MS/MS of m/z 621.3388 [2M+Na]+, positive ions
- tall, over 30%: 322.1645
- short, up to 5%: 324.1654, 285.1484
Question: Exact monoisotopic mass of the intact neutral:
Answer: 299.1746
Question: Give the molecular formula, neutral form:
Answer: C16H21N5O
Question: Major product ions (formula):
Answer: 322.1645 C16H21N5NaO+
Question: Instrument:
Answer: Bruker timsTOF Pro 2
Question: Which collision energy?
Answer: 20 eV
Question: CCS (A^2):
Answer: 244.7
